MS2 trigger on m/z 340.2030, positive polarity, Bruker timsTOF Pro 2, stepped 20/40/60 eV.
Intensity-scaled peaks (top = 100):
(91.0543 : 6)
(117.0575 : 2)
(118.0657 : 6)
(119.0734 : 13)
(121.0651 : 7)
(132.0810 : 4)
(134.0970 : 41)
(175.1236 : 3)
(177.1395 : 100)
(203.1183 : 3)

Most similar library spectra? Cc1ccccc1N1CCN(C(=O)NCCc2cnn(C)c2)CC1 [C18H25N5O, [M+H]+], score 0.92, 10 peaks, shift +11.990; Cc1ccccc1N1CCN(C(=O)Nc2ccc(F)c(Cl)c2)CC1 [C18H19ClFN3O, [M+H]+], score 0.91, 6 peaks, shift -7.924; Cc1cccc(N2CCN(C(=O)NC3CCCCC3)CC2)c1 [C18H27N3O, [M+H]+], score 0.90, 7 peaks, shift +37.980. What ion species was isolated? [M+H]+. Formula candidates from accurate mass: C20H25N3O2 (+3.1 ppm), C10H23F2N9O2 (+4.3 ppm), C17H29N3O2S (-6.9 ppm), C15H25F4N3O (+6.9 ppm), C14H30ClN3O4 (+9.6 ppm); 27 CHNOPSFCl formulas within 10 ppm. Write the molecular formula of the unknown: C20H25N3O2. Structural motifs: methoxy, aniline nitrogen, urea, benzene ring, piperazine. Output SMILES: COc1cccc(CNC(=O)N2CCN(c3ccccc3C)CC2)c1.
